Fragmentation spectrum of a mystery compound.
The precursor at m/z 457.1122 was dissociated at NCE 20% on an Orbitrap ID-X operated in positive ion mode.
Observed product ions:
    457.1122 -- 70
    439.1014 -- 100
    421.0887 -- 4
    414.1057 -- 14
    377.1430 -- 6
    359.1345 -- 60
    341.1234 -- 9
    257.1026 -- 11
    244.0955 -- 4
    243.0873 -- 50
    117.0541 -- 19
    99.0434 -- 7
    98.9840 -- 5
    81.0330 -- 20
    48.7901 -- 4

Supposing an [M+H]+ ion, M works out to 457.1122 - 1.0073 = 456.1049 Da.
Mass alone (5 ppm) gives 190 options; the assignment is C17H21N4O9P, error +0.7 ppm, RDBE 10.
Assign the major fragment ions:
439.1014 C17H20N4O8P+, loss of water (H2O)
421.0887 C17H18N4O7P+, loss of two waters (H4O2)
359.1345 C17H19N4O5+, loss of phosphoric acid (H3O4P)
243.0873 C12H11N4O2+, loss of C5H11O7P
117.0541 C5H9O3+, loss of C12H13N4O6P
99.0434 C5H7O2+, loss of C12H15N4O7P
98.9840 H4O4P+, loss of C17H18N4O5
81.0330 C5H5O+, loss of C12H17N4O8P
Bond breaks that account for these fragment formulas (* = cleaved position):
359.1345 *CC(O)C(O)C(O)Cn1c2nc(=O)[nH]c(=O)c-2nc2cc(C)c(C)cc21
243.0873 *n1c2nc(=O)[nH]c(=O)c-2nc2cc(C)c(C)cc21
117.0541 *CC(O)C(O)C(O)C*
98.9840 *OP(=O)(O)O
Class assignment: Nucleosides, nucleotides, and analogues > Flavin nucleotides
The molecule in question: flavin mononucleotide (C17H21N4O9P), SMILES OC(C(O)COP(=O)(O)O)C(O)Cn1c2nc(=O)[nH]c(=O)c-2nc2cc(C)c(C)cc21.
